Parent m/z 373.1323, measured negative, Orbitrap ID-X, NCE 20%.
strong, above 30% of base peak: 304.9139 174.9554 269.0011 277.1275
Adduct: [M+Cl]-
Neutral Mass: 338.1630
Formula: C20H22N2O3
Smiles: COc1cc(C)cc(CNC(=O)C2Cc3ccccc3N2C(C)=O)c1
